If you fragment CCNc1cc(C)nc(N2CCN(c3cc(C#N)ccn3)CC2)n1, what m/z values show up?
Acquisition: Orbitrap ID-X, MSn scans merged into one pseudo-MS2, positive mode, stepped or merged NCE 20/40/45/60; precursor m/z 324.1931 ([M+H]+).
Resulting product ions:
pic 179.129 / 100 = C9H15N4+,
pic 119.060 / 68 = C7H7N2+,
pic 146.071 / 56 = C8H8N3+,
pic 151.098 / 56 = C7H11N4+,
pic 324.193 / 42 = C17H22N7+,
pic 172.087 / 38 = C10H10N3+,
pic 121.039 / 34,
pic 76.018 / 31 = C5H2N+
